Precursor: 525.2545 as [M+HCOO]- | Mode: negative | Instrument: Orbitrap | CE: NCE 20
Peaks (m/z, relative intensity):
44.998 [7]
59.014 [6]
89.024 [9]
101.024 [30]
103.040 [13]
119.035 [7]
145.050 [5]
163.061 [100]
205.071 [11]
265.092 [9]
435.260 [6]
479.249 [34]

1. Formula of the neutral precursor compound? C22H40O11
2. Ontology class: Lipids and lipid-like molecules > Fatty Acyls > Fatty acyl glycosides
3. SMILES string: CC(=CCCC(C)(C)O)CCOC1OC(COC2OC(C)C(O)C(O)C2O)C(O)C(O)C1O
